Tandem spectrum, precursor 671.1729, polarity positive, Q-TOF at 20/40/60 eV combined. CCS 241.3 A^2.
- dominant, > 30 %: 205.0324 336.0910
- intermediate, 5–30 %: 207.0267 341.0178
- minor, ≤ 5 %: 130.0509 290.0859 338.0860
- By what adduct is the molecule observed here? [2M+H]+
- Deduce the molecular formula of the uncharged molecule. C16H17NO5S
- What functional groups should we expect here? carboxylic acid; amide; methoxy; benzene ring; morpholine; thiophene
- Top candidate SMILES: COc1ccc2sc(C(=O)N3CCOC(C(=O)O)C3)c(C)c2c1
